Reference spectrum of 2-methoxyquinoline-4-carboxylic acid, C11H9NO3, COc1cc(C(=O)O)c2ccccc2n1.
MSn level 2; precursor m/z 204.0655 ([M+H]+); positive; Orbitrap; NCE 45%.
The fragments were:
moderate (5-30%):
172.039 [C10H6NO2+] 162.055 [C9H8NO2+] 161.047 [C9H7NO2+] 146.060 [C9H8NO+] 130.029 117.057 [C8H7N+] 89.038
major (above 30% of base peak):
204.065 [C11H10NO3+] 190.050 [C10H8NO3+] 189.042 [C10H7NO3+] 128.049 [C9H6N+] 116.049 [C8H6N+]
